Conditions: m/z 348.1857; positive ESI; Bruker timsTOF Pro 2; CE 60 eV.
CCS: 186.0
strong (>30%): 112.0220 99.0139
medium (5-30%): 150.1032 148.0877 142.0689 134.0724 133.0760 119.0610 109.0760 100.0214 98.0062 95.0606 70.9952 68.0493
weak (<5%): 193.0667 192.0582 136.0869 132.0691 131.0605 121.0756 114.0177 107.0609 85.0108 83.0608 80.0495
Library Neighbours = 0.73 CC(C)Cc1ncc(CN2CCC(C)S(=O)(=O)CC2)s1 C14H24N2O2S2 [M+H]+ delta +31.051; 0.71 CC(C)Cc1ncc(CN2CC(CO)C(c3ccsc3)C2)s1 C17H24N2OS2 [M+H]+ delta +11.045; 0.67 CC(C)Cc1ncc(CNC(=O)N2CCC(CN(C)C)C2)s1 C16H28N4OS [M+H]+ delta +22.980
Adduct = [M+H]+
Formula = C17H25N5OS
Fragments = 142.0689 C7H12NS+, 112.0220 C5H6NS+, 99.0139 C4H5NS+, 98.0062 C4H4NS+, 95.0606 C5H7N2+
Groups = lactam; secondary amine; pyrazole; thiazole
Name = (5R,6S)-6-(1-methyl-1H-pyrazol-4-yl)-5-({[2-(2-methylpropyl)-1,3-thiazol-5-yl]methyl}amino)piperidin-2-one
Smiles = CC(C)Cc1ncc(CNC2CCC(=O)NC2c2cnn(C)c2)s1
